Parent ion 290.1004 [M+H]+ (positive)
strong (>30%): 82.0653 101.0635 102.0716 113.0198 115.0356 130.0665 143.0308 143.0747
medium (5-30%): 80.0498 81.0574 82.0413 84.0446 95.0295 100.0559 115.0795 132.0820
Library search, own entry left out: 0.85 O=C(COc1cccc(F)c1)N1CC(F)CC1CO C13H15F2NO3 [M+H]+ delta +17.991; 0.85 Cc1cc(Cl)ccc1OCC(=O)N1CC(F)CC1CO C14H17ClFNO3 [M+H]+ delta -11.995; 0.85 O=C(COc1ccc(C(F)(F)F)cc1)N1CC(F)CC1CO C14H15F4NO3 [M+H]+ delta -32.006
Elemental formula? C13H14F3NO3
If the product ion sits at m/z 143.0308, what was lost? C6H10FNO2
What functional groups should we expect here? amide, alcohol, benzene ring, pyrrolidine, aryl fluoride
Name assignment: 2-(2,4-difluorophenoxy)-1-[(2S,4S)-4-fluoro-2-(hydroxymethyl)pyrrolidin-1-yl]ethan-1-one
Structure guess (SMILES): c1(F)cc(F)ccc1OCC(=O)N1CC(F)CC1CO
Which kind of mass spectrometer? Bruker timsTOF Pro 2
CE: 40 eV
Collision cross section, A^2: 159.5
